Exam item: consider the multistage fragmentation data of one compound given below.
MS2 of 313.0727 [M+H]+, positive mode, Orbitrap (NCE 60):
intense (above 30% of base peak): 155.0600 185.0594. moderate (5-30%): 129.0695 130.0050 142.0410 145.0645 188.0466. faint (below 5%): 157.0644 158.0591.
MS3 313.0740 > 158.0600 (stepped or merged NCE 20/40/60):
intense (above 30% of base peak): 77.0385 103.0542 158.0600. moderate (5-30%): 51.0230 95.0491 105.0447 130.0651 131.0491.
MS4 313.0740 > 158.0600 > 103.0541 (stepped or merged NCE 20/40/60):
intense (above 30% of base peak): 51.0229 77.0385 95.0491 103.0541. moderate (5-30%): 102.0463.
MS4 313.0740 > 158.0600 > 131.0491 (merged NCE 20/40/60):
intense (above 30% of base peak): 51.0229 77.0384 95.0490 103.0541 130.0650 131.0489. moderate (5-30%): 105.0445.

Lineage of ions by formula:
C17H14ClN2O2+ -(C7H6ClNO)-> C10H8NO+ -(C2HNO)-> C8H7+
C17H14ClN2O2+ -(C7H6ClNO)-> C10H8NO+ -(CHN)-> C9H7O+
Q: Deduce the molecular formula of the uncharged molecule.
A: C17H13ClN2O2
Q: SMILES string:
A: COc1cc2ccccc2cc1C(=O)Nc1ccc(Cl)cn1
